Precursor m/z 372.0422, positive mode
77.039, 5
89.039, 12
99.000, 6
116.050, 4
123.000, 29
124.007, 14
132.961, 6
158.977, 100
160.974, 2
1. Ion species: [M+H]+
2. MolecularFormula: C17H11Cl2N5O
3. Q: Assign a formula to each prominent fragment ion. 158.977 C7H5Cl2+, 124.007 C7H5Cl+, 123.000 C7H4Cl+
4. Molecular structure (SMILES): O=c1c2cnn(-c3ccccc3)c2nnn1Cc1cc(Cl)ccc1Cl
5. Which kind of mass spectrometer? Bruker timsTOF Pro 2
6. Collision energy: 60 eV
7. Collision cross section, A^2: 258.8
